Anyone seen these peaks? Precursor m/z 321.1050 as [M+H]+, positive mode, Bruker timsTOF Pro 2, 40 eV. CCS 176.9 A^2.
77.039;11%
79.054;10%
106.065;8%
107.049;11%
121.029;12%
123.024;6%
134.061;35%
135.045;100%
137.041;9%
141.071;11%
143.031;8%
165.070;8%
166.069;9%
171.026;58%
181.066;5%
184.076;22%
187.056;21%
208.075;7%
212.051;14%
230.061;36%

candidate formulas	C16H14F2N2O3 (+1.5 ppm), C13H19Cl2FN4 (+2.0 ppm), C13H21ClN2O3S (+4.9 ppm), C11H23ClF2N2S2 (+5.6 ppm), C9H17FN8S2 (-7.6 ppm); 72 CHNOPSFCl formulas within 10 ppm
formula	C16H14F2N2O3
fragments	208.075 C14H10NO+, 171.026 C8H5F2O2+, 143.031 C7H5F2O+, 121.029 C7H5O2+, 107.049 C7H7O+, 106.065 C7H8N+, 79.054 C6H7+, 77.039 C6H5+
diagnostic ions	77.039 = phenyl
smiles	NC(=O)c1cccc(CNC(=O)c2cccc(OC(F)F)c2)c1
